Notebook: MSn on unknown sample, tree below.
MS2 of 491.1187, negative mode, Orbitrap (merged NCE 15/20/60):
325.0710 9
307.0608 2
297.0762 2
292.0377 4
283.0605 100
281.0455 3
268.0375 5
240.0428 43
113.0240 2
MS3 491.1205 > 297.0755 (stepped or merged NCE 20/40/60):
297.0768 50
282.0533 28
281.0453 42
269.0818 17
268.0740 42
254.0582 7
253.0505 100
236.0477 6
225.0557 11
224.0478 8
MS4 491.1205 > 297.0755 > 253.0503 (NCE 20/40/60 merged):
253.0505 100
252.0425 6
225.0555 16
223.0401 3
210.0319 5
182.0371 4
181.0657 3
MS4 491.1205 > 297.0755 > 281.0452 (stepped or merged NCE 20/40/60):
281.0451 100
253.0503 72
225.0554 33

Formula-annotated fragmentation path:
C23H23O12- -(C6H10O7)-> C17H13O5- -(C2H4O)-> C15H9O4-
C23H23O12- -(C6H10O7)-> C17H13O5- -(CH4)-> C16H9O5-
{"adduct": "[M+HCOO]-", "formula": "C22H22O10", "smiles": "COc1cc(OC2OC(CO)C(O)C(O)C2O)c2c(c1)C(=O)c1cc(C)cc(O)c1C2=O", "name": "Rheochrysin"}
